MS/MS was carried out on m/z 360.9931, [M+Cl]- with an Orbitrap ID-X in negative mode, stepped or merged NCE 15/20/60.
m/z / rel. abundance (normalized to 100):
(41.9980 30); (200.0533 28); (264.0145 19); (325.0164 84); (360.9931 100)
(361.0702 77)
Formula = C14H12Cl2N2O3
Fragments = 325.0164 C14H11Cl2N2O3-, 41.9980 CNO-
Diagnostic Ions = 41.9980 = cyanate
Rdbe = 9
Smiles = C(=O)(NCCNC(=O)c1ccc(Cl)cc1Cl)c1ccco1
